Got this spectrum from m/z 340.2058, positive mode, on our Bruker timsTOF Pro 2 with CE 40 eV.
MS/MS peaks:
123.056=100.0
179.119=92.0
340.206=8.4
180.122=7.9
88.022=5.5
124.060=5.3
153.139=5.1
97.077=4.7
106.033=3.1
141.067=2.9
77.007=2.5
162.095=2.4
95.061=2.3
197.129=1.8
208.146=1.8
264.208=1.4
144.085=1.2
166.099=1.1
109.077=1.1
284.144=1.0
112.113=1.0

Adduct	[M+H]+
Formula	C17H29N3O2S
Smiles	CCc1c(C(=O)N2CCS(=O)C(C)(C)CC2)cnn1CC(C)C
